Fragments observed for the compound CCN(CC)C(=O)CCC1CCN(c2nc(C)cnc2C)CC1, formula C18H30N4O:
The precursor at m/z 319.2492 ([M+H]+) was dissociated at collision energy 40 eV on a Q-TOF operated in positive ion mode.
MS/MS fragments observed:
72.0451 ... 0.068
74.0975 ... 0.117
80.0501 ... 0.038
95.0862 ... 0.054
100.0764 ... 0.307
107.0611 ... 0.276
109.0772 ... 0.067
123.0809 ... 0.033
124.0875 ... 0.099
136.0875 ... 1.000
150.1033 ... 0.034
162.1036 ... 0.061
184.1705 ... 0.103
188.1191 ... 0.053
196.1706 ... 0.110
202.1347 ... 0.046
228.1503 ... 0.135
244.1450 ... 0.028
246.1613 ... 0.280
319.2509 ... 0.035
